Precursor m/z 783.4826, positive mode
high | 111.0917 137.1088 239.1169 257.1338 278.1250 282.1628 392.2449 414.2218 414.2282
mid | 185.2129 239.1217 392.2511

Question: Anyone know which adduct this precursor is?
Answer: [2M+H]+
Question: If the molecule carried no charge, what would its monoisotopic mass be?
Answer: 391.2372
Question: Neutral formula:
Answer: C23H29N5O
Question: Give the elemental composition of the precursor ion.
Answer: C46H59N10O2+
Question: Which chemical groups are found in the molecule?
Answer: amide, benzene ring, pyrazole
Question: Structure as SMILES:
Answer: Cc1nn(C)c(C)c1C(C)NC(=O)c1nn(-c2ccccc2)c2c1CCCCC2
Question: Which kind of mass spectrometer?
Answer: Bruker timsTOF Pro 2
Question: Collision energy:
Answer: stepped 20/40/60 eV
Question: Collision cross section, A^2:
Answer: 275.5
